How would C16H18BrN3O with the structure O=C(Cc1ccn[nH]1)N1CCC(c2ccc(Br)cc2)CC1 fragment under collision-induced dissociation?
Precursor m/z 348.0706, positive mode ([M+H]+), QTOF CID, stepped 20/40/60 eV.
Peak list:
81.0457:284[C4H5N2+] 84.0816:45[C5H10N+] 98.0970:89[C6H12N+] 121.0651:21 126.0927:23[C7H12NO+] 129.0695:27[C10H9+] 168.9654:20[C7H6Br+] 170.0826:20 240.0388:999[C11H15BrN+] 348.0711:913[C16H19BrN3O+]
Ion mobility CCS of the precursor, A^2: 179.0
